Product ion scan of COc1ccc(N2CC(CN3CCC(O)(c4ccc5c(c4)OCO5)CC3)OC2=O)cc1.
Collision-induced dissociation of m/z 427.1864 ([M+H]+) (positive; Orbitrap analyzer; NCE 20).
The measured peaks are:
44.049 26
150.091 29
175.075 6
218.118 8
235.108 100
242.117 3
409.177 4
427.188 23
